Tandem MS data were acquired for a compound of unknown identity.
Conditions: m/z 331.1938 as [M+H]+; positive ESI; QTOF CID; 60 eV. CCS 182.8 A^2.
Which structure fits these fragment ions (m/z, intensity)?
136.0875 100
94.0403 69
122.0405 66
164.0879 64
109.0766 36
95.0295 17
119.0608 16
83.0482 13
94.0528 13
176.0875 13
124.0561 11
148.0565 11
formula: C18H23FN4O
rdbe: 9
groups: lactam, aniline nitrogen, benzene ring, pyrazole, aryl fluoride
smiles: CC(C)(C)n1cc(NC2CCCN(c3ccccc3F)C2=O)cn1
